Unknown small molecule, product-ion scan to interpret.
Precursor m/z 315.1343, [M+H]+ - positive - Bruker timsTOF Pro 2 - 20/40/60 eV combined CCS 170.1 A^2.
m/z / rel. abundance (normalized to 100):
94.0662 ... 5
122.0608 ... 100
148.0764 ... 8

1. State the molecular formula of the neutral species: C17H18N2O4
2. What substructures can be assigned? carboxylic acid, amide, benzene ring
3. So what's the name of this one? 4-(1,5-dimethyl-1H-pyrrole-2-carbonyl)-2,3,4,5-tetrahydro-1,4-benzoxazepine-5-carboxylic acid
4. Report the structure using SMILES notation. Cc1ccc(C(=O)N2CCOc3ccccc3C2C(=O)O)n1C
